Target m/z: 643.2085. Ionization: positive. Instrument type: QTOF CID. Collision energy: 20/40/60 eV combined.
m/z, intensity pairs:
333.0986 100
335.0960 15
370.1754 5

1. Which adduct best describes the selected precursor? [2M+Na]+
2. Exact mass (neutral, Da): 310.1084
3. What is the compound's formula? C15H19ClN2O3
4. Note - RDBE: 7
